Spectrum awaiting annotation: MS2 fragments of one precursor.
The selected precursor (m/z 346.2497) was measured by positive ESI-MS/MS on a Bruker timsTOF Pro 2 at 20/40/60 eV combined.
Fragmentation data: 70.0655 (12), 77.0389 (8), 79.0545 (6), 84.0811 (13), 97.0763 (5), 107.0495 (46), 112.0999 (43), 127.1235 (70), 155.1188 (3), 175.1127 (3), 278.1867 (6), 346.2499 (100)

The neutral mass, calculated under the [M+H]+ assumption, is 346.2497 - 1.0073 = 345.2424 Da.
How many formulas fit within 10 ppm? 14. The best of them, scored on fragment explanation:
C13H31N9S +0.3 ppm, 76%
C20H31N3O2 +2.3 ppm, 100%
C15H32ClN7 +4.8 ppm, 95%
C13H28FN9O +6.8 ppm, 99%
Record: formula C20H31N3O2; mass accuracy +2.3 ppm; RDBE 7; chosen by fragment support.
Fragment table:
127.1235 C7H15N2+, loss of C13H17NO2
112.0999 C6H12N2+, loss of C14H20NO2
107.0495 C7H7O+, loss of C13H25N3O
84.0811 C5H10N+, loss of C15H22N2O2
79.0545 C6H7+, loss of C14H25N3O2
77.0389 C6H5+, loss of C14H27N3O2; phenyl
70.0655 C4H8N+, loss of C16H24N2O2
ID: C1CCC(Oc2ccccc2CNC(=O)CN2CCN(C)CC2C)C1  FORMULA: C20H31N3O2
